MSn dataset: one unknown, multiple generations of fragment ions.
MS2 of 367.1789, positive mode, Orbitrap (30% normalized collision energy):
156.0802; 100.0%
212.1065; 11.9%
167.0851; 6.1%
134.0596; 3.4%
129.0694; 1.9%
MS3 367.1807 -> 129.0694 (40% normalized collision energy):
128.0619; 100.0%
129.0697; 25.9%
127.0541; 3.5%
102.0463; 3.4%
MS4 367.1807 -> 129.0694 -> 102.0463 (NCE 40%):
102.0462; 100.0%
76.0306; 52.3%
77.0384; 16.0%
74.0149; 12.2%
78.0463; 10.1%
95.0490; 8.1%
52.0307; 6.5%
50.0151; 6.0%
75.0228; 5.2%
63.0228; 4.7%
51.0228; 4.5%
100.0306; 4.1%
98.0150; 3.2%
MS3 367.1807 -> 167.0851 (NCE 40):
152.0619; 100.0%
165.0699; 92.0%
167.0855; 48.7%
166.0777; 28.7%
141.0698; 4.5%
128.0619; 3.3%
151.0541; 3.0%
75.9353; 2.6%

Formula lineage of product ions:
C25H23N2O+ -(C15H14N2O)-> C10H9+ -(C2H3)-> C8H6+
C25H23N2O+ -(C12H12N2O)-> C13H11+
Q: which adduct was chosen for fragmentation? [M+H]+
Formula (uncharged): C25H22N2O
Compound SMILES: O=C(C(c1ccccc1)c1ccccc1)N1CCc2[nH]c3ccccc3c2C1
